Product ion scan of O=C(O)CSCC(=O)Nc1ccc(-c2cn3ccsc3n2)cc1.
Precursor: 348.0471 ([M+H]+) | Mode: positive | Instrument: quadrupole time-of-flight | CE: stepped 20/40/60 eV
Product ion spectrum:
mz           Intensity    ion
--------------------------------------
214.051      11
215.052      24
216.059      38           C11H10N3S+
228.059      31           C12H10N3S+
242.039      22           C12H8N3OS+
256.054      31           C13H10N3OS+
302.042      15           C14H12N3OS2+
348.048      100          C15H14N3O3S2+
CCS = 187.6
